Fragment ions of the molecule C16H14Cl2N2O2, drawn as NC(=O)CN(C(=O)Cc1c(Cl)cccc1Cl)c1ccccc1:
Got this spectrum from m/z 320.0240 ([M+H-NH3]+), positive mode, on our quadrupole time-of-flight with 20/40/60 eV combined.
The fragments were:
77.039 (8, C6H5+), 79.054 (4, C6H7+), 106.065 (100, C7H8N+), 123.000 (3, C7H4Cl+), 158.977 (29, C7H5Cl2+)
Collision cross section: 162.4
